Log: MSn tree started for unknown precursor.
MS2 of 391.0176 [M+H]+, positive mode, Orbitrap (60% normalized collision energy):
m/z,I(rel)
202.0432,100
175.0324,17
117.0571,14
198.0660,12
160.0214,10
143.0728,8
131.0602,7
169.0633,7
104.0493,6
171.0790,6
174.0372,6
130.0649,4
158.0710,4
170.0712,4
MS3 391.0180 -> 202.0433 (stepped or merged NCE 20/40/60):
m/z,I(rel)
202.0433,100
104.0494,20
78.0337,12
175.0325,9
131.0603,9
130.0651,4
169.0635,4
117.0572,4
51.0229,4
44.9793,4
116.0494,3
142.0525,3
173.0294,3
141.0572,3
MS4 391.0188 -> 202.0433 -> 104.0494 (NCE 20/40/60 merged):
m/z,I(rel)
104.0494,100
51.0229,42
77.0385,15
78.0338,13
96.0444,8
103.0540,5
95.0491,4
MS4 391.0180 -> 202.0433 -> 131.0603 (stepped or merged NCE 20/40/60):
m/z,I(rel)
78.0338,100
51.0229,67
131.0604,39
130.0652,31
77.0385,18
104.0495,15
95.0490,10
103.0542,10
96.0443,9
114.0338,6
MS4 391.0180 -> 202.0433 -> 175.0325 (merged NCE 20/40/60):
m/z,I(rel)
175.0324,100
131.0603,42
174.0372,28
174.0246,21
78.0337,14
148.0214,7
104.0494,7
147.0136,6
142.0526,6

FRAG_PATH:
C17H13Cl2N4OS+ -(C7H5Cl2NO)-> C10H8N3S+ -(CHN)-> C9H7N2S+
FORMULA	C17H12Cl2N4OS
SMILES	O=C(CSc1ccc(-c2cccnc2)nn1)Nc1cc(Cl)ccc1Cl
